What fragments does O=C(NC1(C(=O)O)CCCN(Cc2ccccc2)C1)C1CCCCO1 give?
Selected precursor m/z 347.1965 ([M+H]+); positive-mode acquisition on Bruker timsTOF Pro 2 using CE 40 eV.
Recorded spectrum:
> 30 %: 91.0546. 5–30 %: 85.0650 174.1282 218.1181 235.1445 301.1911. ≤ 5 %: 84.0809 156.0656 172.1125 189.1393 211.1438 347.1971.
CCS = 186.0
